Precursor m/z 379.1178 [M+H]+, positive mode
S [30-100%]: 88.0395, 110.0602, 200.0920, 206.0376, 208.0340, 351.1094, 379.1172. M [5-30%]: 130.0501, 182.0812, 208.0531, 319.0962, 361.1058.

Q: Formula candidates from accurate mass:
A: C10H16ClF5N8 (-0.4 ppm), C17H19ClN4O4 (+2.8 ppm), C9H24Cl2N8O2S (-3.9 ppm), C11H28ClN4O2PS2 (+6.7 ppm); 145 CHNOPSFCl formulas within 10 ppm
Q: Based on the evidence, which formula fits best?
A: C17H19ClN4O4
Q: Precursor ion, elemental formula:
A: C17H20ClN4O4+
Q: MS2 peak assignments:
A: 319.0962 C15H16ClN4O2+, 110.0602 C6H8NO+, 88.0395 C3H6NO2+
Q: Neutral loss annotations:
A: C2H4O2 (acetic acid) to 319.0962
Q: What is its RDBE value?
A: 10
Q: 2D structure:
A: CCc1c(C(=O)N2CCOC(CC(=O)O)C2)nnn1-c1cccc(Cl)c1
Q: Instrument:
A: Bruker timsTOF Pro 2
Q: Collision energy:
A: 20 eV
Q: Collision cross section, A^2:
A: 187.2
